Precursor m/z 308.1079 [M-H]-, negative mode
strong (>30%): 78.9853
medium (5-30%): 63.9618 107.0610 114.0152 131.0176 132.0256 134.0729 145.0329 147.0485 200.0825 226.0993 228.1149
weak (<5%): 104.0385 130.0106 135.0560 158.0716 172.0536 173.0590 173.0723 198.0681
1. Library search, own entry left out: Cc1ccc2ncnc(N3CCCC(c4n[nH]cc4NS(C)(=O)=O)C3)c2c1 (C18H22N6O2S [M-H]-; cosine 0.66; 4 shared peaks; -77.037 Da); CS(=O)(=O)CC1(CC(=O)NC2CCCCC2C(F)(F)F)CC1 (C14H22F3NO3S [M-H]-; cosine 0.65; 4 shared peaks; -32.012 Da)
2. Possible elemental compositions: C14H19N3O3S (+1.5 ppm), C15H12FN7 (+4.4 ppm), C9H19F4N3O2S (+5.7 ppm), C14H16FN3O4 (+8.7 ppm), C10H21ClN5O2P (+9.8 ppm); 38 CHNOPSFCl formulas within 10 ppm
3. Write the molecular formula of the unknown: C14H19N3O3S
4. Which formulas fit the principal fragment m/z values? 228.1149 C13H14N3O-, 200.0825 C11H10N3O-, 147.0485 C6H11O2S-, 145.0329 C6H9O2S-, 134.0729 C7H8N3-, 131.0176 C5H7O2S-, 78.9853 CH3O2S-, 63.9618 O2S-
5. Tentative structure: c1nc(C2CC2)ncc1NC(=O)C1(S(C)(=O)=O)CCCC1
6. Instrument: Bruker timsTOF Pro 2
7. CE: 60 eV
8. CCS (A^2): 174.4
